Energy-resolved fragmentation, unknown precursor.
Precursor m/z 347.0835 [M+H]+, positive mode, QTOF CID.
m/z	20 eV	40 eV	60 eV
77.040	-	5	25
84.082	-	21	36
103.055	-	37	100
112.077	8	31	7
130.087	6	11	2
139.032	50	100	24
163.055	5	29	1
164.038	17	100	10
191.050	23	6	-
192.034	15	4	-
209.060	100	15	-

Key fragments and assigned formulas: 192.034 C6H10NO4S+, 164.038 C5H10NO3S+, 130.087 C6H12NO2+, 112.077 C6H10NO+, 103.055 C8H7+, 84.082 C5H10N+, 77.040 C6H5+. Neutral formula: C14H19ClN2O4S. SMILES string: CC(NS(=O)(=O)N1CCC(C(=O)O)CC1)c1cccc(Cl)c1. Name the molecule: 1-{[(1R)-1-(3-chlorophenyl)ethyl]sulfamoyl}piperidine-4-carboxylic acid.
